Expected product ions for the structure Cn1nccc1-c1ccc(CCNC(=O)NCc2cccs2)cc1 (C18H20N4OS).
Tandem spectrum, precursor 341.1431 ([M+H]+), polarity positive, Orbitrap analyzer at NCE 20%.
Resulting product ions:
30-100%: 341.1429
5-30%: 228.1134; 98.0960
0-5%: 185.1076; 97.0105
